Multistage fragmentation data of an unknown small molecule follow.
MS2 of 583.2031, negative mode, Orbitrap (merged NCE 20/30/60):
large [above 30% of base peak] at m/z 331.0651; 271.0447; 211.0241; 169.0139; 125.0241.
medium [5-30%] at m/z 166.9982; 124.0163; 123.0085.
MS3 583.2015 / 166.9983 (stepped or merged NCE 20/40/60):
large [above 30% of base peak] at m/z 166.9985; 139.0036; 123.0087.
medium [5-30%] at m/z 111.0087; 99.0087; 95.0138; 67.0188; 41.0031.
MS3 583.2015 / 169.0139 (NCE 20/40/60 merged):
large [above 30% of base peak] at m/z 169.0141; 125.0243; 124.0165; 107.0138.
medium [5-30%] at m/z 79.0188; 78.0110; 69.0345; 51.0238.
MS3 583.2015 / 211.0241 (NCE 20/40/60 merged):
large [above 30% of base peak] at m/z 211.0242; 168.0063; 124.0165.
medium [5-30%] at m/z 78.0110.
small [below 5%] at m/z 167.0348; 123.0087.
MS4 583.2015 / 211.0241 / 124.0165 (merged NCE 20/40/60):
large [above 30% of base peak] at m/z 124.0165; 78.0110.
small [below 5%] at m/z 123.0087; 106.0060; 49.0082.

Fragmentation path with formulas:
C27H35O14-, minus C20H32O9 gives C7H3O5-
C27H35O14-, minus C20H30O9 gives C7H5O5-
C27H35O14-, minus C18H28O8 gives C9H7O6-, minus C3H3O3 gives C6H4O3-
- So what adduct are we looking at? [M-H]-
- State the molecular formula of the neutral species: C27H36O14
- Ontology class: Benzenoids > Benzene and substituted derivatives > Benzoic acids and derivatives
- What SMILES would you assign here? CC(C)(O)C=C1C(=O)C(C)(C)C(=O)C(C)(C)C1(O)OC1OC(COC(=O)c2cc(O)c(O)c(O)c2)C(O)C(O)C1O
